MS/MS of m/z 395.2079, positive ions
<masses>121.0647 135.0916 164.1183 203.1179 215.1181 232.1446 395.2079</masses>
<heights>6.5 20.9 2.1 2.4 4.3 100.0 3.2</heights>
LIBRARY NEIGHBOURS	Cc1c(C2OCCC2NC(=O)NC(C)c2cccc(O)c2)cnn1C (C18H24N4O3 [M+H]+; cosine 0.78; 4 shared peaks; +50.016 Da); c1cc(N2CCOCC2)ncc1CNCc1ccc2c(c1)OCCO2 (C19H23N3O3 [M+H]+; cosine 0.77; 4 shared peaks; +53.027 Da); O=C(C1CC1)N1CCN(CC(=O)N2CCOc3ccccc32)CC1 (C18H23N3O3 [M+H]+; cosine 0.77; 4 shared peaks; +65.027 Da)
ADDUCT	[M+H]+
FORMULA	C22H26N4O3
FRAGMENTS	232.1446 C13H18N3O+, 215.1181 C13H15N2O+, 135.0916 C8H11N2+, 121.0647 C8H9O+
DIAGNOSTIC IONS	121.0647 = methoxybenzyl
SMILES	COc1ccc(CNC(=O)N(Cc2ccco2)Cc2nn(C)c3c2CCC3)cc1
INSTRUMENT	Orbitrap ID-X
COLLISION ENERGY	NCE 15%
